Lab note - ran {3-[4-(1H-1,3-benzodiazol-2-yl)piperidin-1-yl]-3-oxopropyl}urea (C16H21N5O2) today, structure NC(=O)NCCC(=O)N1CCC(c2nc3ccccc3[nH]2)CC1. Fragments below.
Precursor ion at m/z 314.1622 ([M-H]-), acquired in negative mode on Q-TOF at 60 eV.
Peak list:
m/z = 143.061; relInt = 34; id = C9H7N2-
m/z = 156.067; relInt = 11; id = C10H8N2-
m/z = 169.077; relInt = 22; id = C11H9N2-
m/z = 170.072; relInt = 8; id = C10H8N3-
m/z = 183.093; relInt = 23; id = C12H11N2-
m/z = 198.103; relInt = 19; id = C12H12N3-
m/z = 200.120; relInt = 100; id = C12H14N3-
CCS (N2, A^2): 172.9
